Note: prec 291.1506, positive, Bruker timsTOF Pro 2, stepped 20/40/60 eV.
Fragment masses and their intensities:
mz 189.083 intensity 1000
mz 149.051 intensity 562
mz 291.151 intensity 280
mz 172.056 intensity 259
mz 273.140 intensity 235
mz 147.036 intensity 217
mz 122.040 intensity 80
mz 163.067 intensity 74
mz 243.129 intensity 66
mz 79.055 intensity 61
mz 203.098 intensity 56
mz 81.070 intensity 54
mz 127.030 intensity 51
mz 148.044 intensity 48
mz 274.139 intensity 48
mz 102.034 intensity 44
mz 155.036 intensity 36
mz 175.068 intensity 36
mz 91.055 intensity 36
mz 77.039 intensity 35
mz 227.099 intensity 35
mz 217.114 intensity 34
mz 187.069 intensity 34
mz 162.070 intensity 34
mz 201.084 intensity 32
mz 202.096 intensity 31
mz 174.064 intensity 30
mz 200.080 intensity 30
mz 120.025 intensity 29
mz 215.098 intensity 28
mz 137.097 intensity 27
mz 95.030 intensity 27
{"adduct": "[M+H]+", "formula": "C16H19FN2O2", "smiles": "N#Cc1c(F)cccc1N1CCCC1C1COCCC1O"}
